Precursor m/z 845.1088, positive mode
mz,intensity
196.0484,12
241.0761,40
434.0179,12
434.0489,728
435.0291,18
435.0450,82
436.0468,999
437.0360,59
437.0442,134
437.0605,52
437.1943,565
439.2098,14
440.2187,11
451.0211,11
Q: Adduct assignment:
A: [2M+Na]+
Q: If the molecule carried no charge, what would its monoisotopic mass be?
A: 411.0582
Q: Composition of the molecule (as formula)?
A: C20H18BrN3O2
Q: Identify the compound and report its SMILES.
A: O=C(NC1(c2cccc(Br)c2)CCOCC1)c1cnc2ccccc2n1
Q: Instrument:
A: Bruker timsTOF Pro 2
Q: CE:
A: 20/40/60 eV combined
Q: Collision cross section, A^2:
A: 269.5
